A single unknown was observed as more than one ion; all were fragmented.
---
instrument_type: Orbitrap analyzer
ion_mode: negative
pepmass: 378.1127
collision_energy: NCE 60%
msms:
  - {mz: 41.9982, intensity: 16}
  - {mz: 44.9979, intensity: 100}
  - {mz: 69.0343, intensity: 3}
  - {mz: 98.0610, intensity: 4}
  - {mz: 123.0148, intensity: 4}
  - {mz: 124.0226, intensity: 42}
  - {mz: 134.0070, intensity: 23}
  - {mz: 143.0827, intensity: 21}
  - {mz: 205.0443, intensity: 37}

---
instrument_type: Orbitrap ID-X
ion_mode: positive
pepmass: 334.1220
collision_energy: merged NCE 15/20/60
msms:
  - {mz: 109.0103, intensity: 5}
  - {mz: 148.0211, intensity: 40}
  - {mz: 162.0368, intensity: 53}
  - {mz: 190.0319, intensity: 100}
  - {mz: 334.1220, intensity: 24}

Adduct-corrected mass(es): 333.1145 from 378.1127 as [M+HCOO]-, 333.1147 from 334.1220 as [M+H]+.
1. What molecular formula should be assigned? C16H19N3O3S
2. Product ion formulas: from the [M+H]+ precursor, 190.0319 C10H8NOS+; 162.0368 C9H8NS+; 148.0211 C8H6NS+
3. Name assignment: 1-[3-(1,3-benzothiazol-2-yl)propanoyl]-4-hydroxypiperidine-4-carboxamide
4. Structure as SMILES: C1CN(C(=O)CCc2nc3ccccc3s2)CCC1(O)C(N)=O
